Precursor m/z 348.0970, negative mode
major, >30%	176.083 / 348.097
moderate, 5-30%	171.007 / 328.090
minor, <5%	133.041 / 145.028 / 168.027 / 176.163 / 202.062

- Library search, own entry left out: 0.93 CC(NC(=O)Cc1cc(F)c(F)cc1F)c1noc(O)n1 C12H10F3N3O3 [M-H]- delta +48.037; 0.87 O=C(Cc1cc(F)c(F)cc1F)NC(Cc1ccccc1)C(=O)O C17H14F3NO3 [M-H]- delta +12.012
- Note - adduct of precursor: [M-H]-
- Anyone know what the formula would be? C17H14F3N3O2
- In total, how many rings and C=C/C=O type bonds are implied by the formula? 11
- In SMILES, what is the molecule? O=C(Cc1cc(F)c(F)cc1F)NCCn1c(=O)[nH]c2ccccc21
- Which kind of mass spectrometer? Bruker timsTOF Pro 2
- Collision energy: 20 eV
- CCS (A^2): 177.6
